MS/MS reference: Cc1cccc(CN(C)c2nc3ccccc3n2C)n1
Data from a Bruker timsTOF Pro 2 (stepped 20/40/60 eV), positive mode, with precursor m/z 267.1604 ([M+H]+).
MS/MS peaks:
peaks = {
    267.1622: 100,
    146.0722: 19,
    161.0952: 18,
    160.0879: 17,
    131.0613: 16,
    119.0611: 10,
    132.0687: 9,
    133.0766: 8,
    144.0689: 6,
    107.0736: 5,
    106.0660: 3,
    252.1377: 3
}
CCS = 159.1
